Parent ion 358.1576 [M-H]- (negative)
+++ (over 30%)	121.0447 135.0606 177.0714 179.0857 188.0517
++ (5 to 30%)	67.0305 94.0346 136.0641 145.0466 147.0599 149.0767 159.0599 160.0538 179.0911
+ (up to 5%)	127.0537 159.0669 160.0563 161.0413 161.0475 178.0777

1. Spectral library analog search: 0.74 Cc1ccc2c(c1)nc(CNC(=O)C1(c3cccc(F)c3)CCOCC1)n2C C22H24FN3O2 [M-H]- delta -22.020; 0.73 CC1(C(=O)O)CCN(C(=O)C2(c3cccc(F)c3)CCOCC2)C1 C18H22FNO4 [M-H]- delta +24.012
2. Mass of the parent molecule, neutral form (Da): 359.1645
3. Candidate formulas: C19H22FN3O3 (+1.0 ppm), C17H24F3N3S (+1.6 ppm), C13H23FN7O2P (+3.9 ppm), C22H21N3O2 (+4.2 ppm), C12H19F2N9O2 (+5.3 ppm); 65 CHNOPSFCl formulas within 10 ppm
4. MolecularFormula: C19H22FN3O3
5. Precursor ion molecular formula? C19H21FN3O3-
6. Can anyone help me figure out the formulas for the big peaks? 188.0517 C11H7FNO-, 149.0767 C10H10F-, 145.0466 C10H6F-, 135.0606 C9H8F-, 121.0447 C8H6F-
7. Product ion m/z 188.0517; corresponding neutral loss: C8H14N2O2
8. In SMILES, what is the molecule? O=C(NC1CC(O)C1n1cccn1)C1(c2cccc(F)c2)CCOCC1
9. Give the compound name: 4-(3-fluorophenyl)-N-[(1S,2R,3R)-3-hydroxy-2-(1H-pyrazol-1-yl)cyclobutyl]oxane-4-carboxamide
10. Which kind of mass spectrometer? Bruker timsTOF Pro 2
11. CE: 60 eV
12. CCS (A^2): 178.6
